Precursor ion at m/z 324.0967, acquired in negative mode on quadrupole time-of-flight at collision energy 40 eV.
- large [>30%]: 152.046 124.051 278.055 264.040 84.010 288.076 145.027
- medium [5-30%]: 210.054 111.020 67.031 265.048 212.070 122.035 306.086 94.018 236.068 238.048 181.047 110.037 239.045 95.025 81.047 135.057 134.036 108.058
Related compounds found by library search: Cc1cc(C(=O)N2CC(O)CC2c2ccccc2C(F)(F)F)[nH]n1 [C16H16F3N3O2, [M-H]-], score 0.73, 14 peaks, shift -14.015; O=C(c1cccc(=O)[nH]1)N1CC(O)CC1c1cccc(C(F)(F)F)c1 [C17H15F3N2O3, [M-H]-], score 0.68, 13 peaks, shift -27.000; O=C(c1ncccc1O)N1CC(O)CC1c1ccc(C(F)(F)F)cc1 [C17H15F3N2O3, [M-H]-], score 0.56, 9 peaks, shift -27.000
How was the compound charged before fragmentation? [M-H]-
State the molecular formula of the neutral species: C15H14F3N3O2
Annotated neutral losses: H4O2 (two waters) to 288.076
Proposed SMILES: OC1CC(c2ccc(C(F)(F)F)cc2)N(C(=O)c2cc[nH]n2)C1
